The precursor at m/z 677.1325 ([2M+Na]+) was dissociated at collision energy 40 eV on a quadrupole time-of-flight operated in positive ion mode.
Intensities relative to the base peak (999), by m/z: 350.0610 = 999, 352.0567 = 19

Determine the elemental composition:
C13H17N3O3S2
Any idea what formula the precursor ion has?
C26H34N6NaO6S4+
